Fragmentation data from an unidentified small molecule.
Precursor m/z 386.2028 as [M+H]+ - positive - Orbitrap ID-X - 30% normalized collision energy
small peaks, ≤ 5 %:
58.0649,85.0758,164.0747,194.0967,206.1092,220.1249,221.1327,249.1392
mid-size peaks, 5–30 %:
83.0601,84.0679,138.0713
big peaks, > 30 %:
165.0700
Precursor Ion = C25H25FN3+
Formula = C25H24FN3
Smiles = CC(=NN1CCN(C2c3ccccc3-c3ccccc32)CC1)c1ccc(F)cc1
Name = 4-(9H-fluoren-9-yl)-N-[(1E)-1-(4-fluorophenyl)ethylidene]piperazin-1-amine
